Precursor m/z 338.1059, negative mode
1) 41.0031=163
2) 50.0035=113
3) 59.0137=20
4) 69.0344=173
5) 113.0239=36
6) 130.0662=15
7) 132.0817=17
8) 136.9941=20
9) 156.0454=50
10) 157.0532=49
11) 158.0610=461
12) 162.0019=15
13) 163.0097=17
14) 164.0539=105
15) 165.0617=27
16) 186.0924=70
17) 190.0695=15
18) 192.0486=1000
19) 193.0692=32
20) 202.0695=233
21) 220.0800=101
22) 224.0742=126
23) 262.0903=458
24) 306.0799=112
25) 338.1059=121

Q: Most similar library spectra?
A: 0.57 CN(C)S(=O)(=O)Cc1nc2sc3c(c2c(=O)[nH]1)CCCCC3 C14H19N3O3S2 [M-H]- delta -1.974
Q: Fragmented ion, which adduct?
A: [M-H]-
Q: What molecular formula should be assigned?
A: C16H21NO5S
Q: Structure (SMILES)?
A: COC(=O)c1c(NC(=O)CCCC(=O)O)sc2c1CCCCC2
Q: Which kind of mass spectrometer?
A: Orbitrap ID-X, MSn scans merged into one pseudo-MS2
Q: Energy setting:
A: NCE 20/30/40/60 merged
